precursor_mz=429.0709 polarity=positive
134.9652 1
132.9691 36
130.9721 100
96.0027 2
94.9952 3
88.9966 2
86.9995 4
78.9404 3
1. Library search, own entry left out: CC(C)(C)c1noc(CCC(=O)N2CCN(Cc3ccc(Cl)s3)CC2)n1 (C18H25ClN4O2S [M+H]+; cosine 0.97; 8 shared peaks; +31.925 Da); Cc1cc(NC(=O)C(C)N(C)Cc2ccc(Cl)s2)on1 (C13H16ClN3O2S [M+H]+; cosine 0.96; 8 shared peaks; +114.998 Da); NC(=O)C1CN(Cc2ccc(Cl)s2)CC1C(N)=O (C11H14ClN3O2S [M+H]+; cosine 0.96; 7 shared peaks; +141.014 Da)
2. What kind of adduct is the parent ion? [M+H]+
3. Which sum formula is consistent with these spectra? C18H21ClN2O4S2
4. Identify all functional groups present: ester, tertiary amine, sulfonamide, benzene ring, piperazine, thiophene, aryl chloride
5. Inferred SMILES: CCOC(=O)c1ccc(S(=O)(=O)N2CCN(Cc3ccc(Cl)s3)CC2)cc1
6. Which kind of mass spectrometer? Bruker timsTOF Pro 2
7. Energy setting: 60 eV
8. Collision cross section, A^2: 204.3
